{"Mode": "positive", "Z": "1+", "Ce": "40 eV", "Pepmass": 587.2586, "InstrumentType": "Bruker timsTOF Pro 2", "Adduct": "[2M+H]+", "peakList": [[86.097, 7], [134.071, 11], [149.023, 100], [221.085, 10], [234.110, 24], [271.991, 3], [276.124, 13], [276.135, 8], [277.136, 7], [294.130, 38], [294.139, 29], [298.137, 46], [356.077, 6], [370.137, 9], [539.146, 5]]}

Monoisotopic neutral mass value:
293.1263
Provide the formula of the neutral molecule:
C15H19NO5
Structure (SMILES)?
c1ccc(C(=O)N(CCC(=O)O)CC(C)C)c2c1OCO2
